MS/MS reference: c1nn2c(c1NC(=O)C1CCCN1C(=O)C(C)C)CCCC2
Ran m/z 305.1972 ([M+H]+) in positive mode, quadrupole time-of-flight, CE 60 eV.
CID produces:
>30%: 70.065 [C4H8N+]
5-30%: 121.076 [C7H9N2+] / 122.036 [C5H4N3O+] / 138.103 [C7H12N3+]
<5%: 68.048 [C4H6N+] / 94.064 [C6H8N+] / 164.082 [C8H10N3O+]
